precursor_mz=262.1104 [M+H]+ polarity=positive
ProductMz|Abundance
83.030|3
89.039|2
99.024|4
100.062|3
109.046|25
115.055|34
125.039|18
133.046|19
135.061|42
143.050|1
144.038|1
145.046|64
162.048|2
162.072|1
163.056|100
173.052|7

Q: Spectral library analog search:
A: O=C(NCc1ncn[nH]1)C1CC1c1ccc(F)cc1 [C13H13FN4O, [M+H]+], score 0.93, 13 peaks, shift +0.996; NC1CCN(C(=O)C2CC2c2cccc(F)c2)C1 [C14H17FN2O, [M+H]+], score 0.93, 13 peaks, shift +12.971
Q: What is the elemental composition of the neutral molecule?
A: C12H12FN5O
Q: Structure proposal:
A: O=C(NCc1nnn[nH]1)C1CC1c1ccc(F)cc1
Q: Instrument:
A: Bruker timsTOF Pro 2
Q: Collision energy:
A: stepped 20/40/60 eV
Q: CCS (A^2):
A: 164.3
